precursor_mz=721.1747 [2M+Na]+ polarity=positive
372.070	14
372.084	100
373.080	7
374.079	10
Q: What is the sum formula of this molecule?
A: C16H19N3O2S2
Q: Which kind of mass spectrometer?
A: Bruker timsTOF Pro 2
Q: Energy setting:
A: 60 eV
Q: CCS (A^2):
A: 256.2
